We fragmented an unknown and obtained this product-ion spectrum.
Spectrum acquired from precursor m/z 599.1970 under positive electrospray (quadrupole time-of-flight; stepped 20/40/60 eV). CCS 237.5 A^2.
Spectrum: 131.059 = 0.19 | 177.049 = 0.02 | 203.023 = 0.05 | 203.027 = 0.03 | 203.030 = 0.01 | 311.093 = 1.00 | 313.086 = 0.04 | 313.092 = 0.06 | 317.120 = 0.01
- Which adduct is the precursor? [2M+Na]+
- How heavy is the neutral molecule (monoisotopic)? 288.1045
- Label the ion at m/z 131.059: C6H8N2Na+
- Formula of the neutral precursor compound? C14H16N4OS
- Functional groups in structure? urea, thioether, pyridine
- Known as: 3-[6-(ethylsulfanyl)pyridin-3-yl]-1-[(pyridin-2-yl)methyl]urea
- Identify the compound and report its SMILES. CCSc1ccc(NC(=O)NCc2ccccn2)cn1
